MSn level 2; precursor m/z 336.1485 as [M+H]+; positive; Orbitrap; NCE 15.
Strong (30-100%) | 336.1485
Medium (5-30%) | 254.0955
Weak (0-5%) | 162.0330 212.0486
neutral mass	335.1416
precursor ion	C15H22N5O2S+
fragments	254.0955 C11H16N3O2S+
formula	C15H21N5O2S
rdbe	8
groups	sulfonamide; piperidine; pyrrolidine; imidazole; pyrazole
smiles	Cc1cnn(C2CC3CCC(C2)N3S(=O)(=O)c2cn(C)cn2)c1
